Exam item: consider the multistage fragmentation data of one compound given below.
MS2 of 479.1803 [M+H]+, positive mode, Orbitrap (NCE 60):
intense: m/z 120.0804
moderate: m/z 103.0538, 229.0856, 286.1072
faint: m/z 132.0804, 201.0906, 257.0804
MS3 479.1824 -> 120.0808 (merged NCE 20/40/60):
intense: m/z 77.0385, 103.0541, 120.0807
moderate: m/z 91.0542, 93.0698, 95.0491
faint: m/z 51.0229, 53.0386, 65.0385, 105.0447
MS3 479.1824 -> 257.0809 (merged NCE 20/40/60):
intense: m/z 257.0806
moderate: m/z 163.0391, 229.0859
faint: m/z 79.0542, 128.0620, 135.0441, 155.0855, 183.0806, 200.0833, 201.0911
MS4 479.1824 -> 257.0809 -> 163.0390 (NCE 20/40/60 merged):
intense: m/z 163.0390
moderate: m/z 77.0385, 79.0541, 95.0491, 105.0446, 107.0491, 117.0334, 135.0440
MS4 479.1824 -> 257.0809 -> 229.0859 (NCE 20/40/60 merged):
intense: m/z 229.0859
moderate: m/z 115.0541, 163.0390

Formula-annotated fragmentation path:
C26H27N2O7+ -(C18H17NO7)-> C8H10N+
C26H27N2O7+ -(C11H14N2O3)-> C15H13O4+ -(CO)-> C14H13O3+
{"formula": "C26H26N2O7", "smiles": "O=C(COc1ccc2c3c(c(=O)oc2c1)CCCC3)NCC(=O)NC(Cc1ccccc1)C(=O)O", "name": "EiM07-17378"}
